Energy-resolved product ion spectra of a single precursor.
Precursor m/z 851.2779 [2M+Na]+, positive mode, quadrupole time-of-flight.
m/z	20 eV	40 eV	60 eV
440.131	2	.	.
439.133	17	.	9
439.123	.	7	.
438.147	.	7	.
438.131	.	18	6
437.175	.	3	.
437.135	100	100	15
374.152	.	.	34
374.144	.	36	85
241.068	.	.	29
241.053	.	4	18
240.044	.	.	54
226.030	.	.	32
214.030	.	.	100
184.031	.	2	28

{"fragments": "226.030 C11H9NNaOS+; 214.030 C10H9NNaOS+", "formula": "C22H26N2O2S2", "smiles": "CCN(CCNC(=O)c1sc2ccccc2c1CS(C)=O)c1ccccc1C"}
